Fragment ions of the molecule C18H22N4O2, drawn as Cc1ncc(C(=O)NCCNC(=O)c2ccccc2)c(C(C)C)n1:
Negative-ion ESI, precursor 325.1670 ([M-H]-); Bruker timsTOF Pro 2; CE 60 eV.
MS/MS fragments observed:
strong (>30%): 107.0615
medium (5-30%): 120.0461 197.0230 197.0289
weak (<5%): 119.0610
Collision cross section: 182.2
